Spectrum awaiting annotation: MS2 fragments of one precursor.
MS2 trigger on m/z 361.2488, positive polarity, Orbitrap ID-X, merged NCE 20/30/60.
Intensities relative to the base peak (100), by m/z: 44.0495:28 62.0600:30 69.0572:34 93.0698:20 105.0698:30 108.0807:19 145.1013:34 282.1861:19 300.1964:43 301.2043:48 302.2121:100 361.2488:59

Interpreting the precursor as [M+H]+ gives M = 361.2488 - 1.0073, i.e. 360.2415 Da.
My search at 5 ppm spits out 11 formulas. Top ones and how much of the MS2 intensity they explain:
C21H32N2O3 +0.6 ppm, 95%
C14H32N8OS -1.3 ppm, 87%
C16H33ClN6O +3.0 ppm, 84%
C15H33N6O2P +3.5 ppm, 92%
C14H29FN8O2 +4.9 ppm, 92%
We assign C21H32N2O3, which fits the MS/MS peaks best (+0.6 ppm; RDBE = 7).
Can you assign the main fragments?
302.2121 C19H28NO2+, loss of C2H5NO
301.2043 C19H27NO2+, loss of C2H6NO
300.1964 C19H26NO2+, loss of C2H7NO
145.1013 C11H13+, loss of C10H20N2O3
105.0698 C8H9+, loss of C13H24N2O3
93.0698 C7H9+, loss of C14H24N2O3
69.0572 C4H7N+, loss of C17H26NO3
62.0600 C2H8NO+, loss of C19H25NO2
44.0495 C2H6N+, loss of C19H27NO3
Matched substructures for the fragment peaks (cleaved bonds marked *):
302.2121 *N=C1CCC2(C)C(C1)C(=O)CC1C3CCC(=O)C3(C)CCC12
301.2043 *N=C1CCC2(C)C(C1)C(=O)CC1C3CCC(=O)C3(C)CCC12
300.1964 *N=C1CCC2(C)C(C1)C(=O)CC1C3CCC(=O)C3(C)CCC12
62.0600 *OCCN
We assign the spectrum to Istaroxime, formula C21H32N2O3, SMILES CC12CCC3C(CC(=O)C4CC(=NOCCN)CCC43C)C1CCC2=O.
Is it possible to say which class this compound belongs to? Steroids and steroid derivatives / Androstane steroids
